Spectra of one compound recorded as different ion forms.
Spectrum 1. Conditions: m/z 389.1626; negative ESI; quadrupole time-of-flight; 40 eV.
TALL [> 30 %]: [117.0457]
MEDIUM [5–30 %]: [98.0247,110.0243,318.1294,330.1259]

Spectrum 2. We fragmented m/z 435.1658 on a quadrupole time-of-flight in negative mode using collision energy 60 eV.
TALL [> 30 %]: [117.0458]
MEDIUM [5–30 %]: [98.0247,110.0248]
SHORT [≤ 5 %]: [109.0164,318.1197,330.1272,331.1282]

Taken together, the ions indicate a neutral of 390.1699 from 389.1626 as [M-H]-; 390.1676 from 435.1658 as [M+HCOO]-.
What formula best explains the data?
C22H22N4O3
Formula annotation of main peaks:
from the [M+HCOO]- precursor, 117.0458 C7H5N2-, 110.0248 C5H4NO2-, 98.0247 C4H4NO2-
Can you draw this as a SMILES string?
O=C(CC1CCC(=O)NC1=O)NCc1cccc(Cn2cnc3ccccc32)c1
